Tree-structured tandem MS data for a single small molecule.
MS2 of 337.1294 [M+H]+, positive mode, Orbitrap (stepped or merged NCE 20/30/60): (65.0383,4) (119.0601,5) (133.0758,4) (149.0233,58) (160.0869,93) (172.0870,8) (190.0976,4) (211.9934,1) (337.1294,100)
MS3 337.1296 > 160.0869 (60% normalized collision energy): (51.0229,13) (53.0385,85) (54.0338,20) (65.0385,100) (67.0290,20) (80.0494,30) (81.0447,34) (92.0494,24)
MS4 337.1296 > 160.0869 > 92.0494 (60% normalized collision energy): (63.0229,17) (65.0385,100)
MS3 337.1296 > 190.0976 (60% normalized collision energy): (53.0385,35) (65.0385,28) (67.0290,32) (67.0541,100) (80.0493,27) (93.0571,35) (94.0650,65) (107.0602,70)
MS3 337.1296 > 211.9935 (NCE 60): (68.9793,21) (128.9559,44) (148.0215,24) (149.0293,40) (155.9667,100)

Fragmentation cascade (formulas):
C18H17N4O3+ -(C9H7NO3)-> C9H10N3+ -(C3H4N2)-> C6H6N+
What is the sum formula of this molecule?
C18H16N4O3
Predicted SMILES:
Cc1cc2ncc3c(n2n1)CCN(C(=O)c1ccc2c(c1)OCO2)C3
